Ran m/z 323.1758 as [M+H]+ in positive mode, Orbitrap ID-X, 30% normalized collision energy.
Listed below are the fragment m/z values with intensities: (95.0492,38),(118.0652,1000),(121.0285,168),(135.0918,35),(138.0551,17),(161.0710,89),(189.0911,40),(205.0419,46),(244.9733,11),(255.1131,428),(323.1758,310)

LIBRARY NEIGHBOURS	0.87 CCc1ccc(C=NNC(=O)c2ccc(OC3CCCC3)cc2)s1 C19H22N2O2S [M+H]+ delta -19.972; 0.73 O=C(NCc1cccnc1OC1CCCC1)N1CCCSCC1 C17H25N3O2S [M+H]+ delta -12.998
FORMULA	C20H22N2O2
PRECURSOR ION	C20H23N2O2+
SMILES	CC(=NNC(=O)c1ccc(OC2CCCC2)cc1)c1ccccc1
